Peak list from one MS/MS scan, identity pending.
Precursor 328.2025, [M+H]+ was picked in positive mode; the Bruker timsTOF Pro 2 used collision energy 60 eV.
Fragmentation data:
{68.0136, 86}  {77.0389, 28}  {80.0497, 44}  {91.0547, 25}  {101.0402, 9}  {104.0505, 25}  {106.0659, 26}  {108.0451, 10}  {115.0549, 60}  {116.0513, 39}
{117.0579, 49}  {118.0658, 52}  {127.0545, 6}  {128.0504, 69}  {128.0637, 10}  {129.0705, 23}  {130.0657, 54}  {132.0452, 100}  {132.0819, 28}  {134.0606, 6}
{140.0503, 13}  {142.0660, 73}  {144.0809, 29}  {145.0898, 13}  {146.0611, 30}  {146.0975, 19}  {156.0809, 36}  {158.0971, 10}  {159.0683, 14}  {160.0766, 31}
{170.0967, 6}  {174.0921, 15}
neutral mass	327.1947
precursor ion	C19H26N3O2+
fragments	142.0660 C10H8N+; 132.0452 C8H6NO+; 68.0136 C3H2NO+
diagnostic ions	77.0389 = phenyl
formula	C19H25N3O2
rdbe	9
groups	amide, primary amine, benzene ring
smiles	CCC1(CC)CN(C(=O)c2cc(C(C)(C)N)no2)c2ccccc21
